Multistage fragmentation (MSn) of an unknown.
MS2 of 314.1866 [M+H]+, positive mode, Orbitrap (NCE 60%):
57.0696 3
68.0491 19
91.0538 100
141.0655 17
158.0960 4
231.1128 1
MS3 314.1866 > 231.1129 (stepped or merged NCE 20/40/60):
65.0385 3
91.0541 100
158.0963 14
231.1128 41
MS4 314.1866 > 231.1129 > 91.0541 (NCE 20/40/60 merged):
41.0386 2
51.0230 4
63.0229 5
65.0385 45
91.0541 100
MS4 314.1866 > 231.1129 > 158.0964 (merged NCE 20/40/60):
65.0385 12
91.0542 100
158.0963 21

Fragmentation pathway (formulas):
C18H24N3O2+ -(C5H9N)-> C13H15N2O2+ -(C6H8N2O2)-> C7H7+
C18H24N3O2+ -(C5H9N)-> C13H15N2O2+ -(C2H3NO2)-> C11H12N+
What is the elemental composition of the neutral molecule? C18H23N3O2. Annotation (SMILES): CC(C)(C)OC(=O)N1CC2CC1C(C#N)N2Cc1ccccc1.
